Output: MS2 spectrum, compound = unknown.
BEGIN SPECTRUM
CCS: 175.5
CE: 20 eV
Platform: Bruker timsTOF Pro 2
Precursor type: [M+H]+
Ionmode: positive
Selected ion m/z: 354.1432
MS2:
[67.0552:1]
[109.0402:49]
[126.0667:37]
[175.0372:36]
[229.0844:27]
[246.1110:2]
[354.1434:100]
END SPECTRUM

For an [M+H]+ ion, the uncharged species has mass 354.1432 - 1.0073 = 353.1359 Da.
Entry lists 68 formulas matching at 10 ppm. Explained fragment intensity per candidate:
C17H18F3N3O2 +2.3 ppm, 100%
C15H15N9O2 +3.0 ppm, 100%
C19H19N3O4 -4.6 ppm, 100%
Tied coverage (C17H18F3N3O2 / C15H15N9O2). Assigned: C17H18F3N3O2 | +2.3 ppm | RDBE 9
Taking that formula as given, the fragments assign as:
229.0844 C12H12F3O+, loss of C5H7N3O
175.0372 C8H6F3O+, loss of C9H13N3O
126.0667 C5H8N3O+, loss of C12H11F3O
Structure: Cc1c[nH]nc1C(=O)NCC1(c2cccc(OC(F)(F)F)c2)CCC1 (C17H18F3N3O2).
